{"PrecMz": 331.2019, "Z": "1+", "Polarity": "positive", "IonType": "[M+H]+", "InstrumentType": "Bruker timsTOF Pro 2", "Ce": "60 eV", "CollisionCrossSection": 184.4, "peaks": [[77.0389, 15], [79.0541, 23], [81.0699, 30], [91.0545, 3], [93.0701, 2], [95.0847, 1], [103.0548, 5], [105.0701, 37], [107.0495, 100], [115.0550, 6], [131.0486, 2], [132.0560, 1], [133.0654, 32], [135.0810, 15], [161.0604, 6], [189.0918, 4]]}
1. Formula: C19H26N2O3
2. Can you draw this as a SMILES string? C(c1ccc(OCC)cc1)C(CNC(=O)C1CC=CCC1)C(N)=O
3. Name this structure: 3-[(cyclohex-3-en-1-yl)formamido]-2-[(4-ethoxyphenyl)methyl]propanamide
